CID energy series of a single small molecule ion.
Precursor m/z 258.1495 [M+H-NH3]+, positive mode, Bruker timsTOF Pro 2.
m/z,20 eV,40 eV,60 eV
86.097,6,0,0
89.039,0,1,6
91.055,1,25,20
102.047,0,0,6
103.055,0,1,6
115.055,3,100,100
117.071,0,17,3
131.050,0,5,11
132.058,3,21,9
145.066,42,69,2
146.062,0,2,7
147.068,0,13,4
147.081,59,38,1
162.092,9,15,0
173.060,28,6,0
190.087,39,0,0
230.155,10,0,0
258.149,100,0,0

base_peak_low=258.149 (C16H20NO2+); base_peak_high=115.055 (C9H7+)
fragments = 230.155 C15H20NO+; 190.087 C11H12NO2+; 173.060 C11H9O2+; 162.092 C10H12NO+; 147.081 C10H11O+; 147.068 C9H9NO+; 145.066 C10H9O+; 132.058 C9H8O+
formula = C16H22N2O2
smiles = C1CCCC1NC(=O)C1(N)CCc2c(OC)cccc21
name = 1-amino-N-cyclopentyl-4-methoxy-2,3-dihydro-1H-indene-1-carboxamide
